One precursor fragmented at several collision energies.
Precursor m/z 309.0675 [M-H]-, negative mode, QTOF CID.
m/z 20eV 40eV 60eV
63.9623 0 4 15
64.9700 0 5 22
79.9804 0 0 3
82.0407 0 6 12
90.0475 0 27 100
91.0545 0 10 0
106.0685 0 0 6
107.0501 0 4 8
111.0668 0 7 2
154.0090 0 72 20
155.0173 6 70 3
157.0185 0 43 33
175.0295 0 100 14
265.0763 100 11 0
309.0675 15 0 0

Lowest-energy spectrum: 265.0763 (C11H13N4O2S-) on top. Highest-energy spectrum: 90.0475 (C7H6-) on top.
fragments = 265.0763 C11H13N4O2S-; 175.0295 C4H7N4O2S-; 157.0185 C4H5N4OS-; 155.0173 C7H7O2S-; 90.0475 C7H6-; 82.0407 C3H4N3-; 64.9700 HO2S-; 63.9623 O2S-
formula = C12H14N4O4S
smiles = Cc1cc(S(=O)(=O)NCc2nncn2C)ccc1C(=O)O
